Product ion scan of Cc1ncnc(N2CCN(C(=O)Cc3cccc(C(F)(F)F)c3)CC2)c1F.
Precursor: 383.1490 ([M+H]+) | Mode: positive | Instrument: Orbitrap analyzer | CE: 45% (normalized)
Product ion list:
383.149 32 C18H19F4N4O+
363.143 9 C18H18F3N4O+
256.095 100 C13H13F3NO+
236.088 5 C13H12F2NO+
197.120 60 C9H14FN4+
195.104 26 C9H12FN4+
185.057 5
177.114 6 C9H13N4+
159.042 10 C8H6F3+
154.077 52 C7H9FN3+
141.051 2 C8H7F2+
128.062 15 C5H7FN3+
127.067 4
85.076 2 C4H9N2+
71.060 25
70.065 10 C4H8N+
